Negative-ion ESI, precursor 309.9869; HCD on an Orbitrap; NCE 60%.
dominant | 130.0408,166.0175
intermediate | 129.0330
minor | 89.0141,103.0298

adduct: [M-H]-
formula: C11H6ClN3O6
smiles: N#Cc1cc(NC(=O)C(=O)O)c(Cl)c(NC(=O)C(=O)O)c1
name: Lodoxamide
